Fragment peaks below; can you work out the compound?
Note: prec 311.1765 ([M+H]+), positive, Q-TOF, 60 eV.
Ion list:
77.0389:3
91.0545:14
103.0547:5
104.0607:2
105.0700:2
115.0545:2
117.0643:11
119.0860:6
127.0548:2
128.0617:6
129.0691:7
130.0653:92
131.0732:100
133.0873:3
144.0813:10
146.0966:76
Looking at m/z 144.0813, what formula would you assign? C10H10N+. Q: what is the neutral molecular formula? C19H22N2O2. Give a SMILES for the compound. C1Cc2c(C)cccc2N1CC(=O)Nc1ccccc1OCC.
